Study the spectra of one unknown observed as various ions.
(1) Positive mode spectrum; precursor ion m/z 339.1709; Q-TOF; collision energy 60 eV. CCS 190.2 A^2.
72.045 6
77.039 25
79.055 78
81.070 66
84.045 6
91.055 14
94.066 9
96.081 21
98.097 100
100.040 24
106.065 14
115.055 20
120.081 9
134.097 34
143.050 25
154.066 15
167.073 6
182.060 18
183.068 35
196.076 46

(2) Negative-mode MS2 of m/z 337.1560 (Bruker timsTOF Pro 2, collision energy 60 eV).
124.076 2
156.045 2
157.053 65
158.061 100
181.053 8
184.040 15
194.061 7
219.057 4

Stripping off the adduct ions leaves 338.1636 from 339.1709 as [M+H]+, 338.1633 from 337.1560 as [M-H]-.
formula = C20H22N2O3
fragments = from the [M+H]+ precursor, 196.076 C13H10NO+; 183.068 C12H9NO+; 143.050 C10H7O+; 134.097 C9H12N+; 98.097 C6H12N+
name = 3-(5-tert-butyl-1,3-oxazol-2-yl)-N-(7-hydroxynaphthalen-1-yl)propanamide
smiles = CC(C)(C)c1cnc(CCC(=O)Nc2cccc3ccc(O)cc23)o1
